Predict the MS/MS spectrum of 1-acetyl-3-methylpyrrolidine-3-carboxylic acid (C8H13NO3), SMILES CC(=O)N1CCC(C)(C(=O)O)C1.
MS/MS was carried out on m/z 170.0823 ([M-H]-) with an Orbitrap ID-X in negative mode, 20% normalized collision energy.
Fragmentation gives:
strong (>30%): 58.029 [C2H4NO-] 126.092 [C7H12NO-] 128.071 [C6H10NO2-] 170.082 [C8H12NO3-]
weak (<5%): 41.998 [CNO-]
